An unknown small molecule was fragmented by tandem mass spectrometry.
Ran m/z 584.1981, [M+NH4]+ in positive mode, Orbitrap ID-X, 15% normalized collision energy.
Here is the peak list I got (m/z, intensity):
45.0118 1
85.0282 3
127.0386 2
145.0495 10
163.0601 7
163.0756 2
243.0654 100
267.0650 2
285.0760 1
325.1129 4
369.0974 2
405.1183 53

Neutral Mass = 566.1636
Formula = C26H30O14
Rdbe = 12
Np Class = Shikimates and Phenylpropanoids > Isoflavonoids > 2-arylbenzofurans
Groups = phenol, alcohol, glycoside, benzene ring, furan
Name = Mulberroside F
Smiles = OCC1OC(Oc2cc(O)cc(-c3cc4ccc(OC5OC(CO)C(O)C(O)C5O)cc4o3)c2)C(O)C(O)C1O
Reported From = Morus alba
